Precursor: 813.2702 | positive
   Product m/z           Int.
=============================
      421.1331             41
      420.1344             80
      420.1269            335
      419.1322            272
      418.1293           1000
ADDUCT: [2M+Na]+
NEUTRAL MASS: 395.1401
FORMULA: C22H22ClN3O2
FRAGMENTS: 418.1293 C22H22ClN3NaO2+
GROUPS: amide, benzene ring, aryl chloride
SMILES: c1cccc(Cn2nc(C(=O)NC(c3ccc(Cl)cc3)C(C)C)ccc2=O)c1
INSTRUMENT: Bruker timsTOF Pro 2
COLLISION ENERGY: 40 eV
CCS: 273.0
